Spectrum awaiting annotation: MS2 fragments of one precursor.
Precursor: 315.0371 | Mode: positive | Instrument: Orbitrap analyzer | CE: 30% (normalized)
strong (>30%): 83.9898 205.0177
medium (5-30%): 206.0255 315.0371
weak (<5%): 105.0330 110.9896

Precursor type [M+H]+; M(neutral) = 315.0371 - 1.0073 = 314.0298 Da.
Candidates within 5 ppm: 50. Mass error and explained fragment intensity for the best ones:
C14H10N4OS2 +0.7 ppm, 100%
C9H13F2N2O4PS -1.1 ppm, 100%
C13H12ClFN2O2S +2.0 ppm, 100%
C11H11FN4O2S2 -2.9 ppm, 100%
Coverage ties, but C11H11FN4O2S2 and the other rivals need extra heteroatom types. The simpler C14H10N4OS2 is right (+0.7 ppm; RDBE 12).
How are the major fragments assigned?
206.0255 C8H6N4OS+, loss of C6H5S
205.0177 C8H5N4OS+, loss of C6H6S
Structural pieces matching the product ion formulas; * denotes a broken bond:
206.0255 *Cc1nnc2sc(-c3ccco3)nn12
205.0177 *Cc1nnc2sc(-c3ccco3)nn12
Solution: 6-(furan-2-yl)-3-(phenylsulfanylmethyl)-[1,2,4]triazolo[3,4-b][1,3,4]thiadiazole (C14H10N4OS2), SMILES c1ccc(SCc2nnc3sc(-c4ccco4)nn23)cc1.
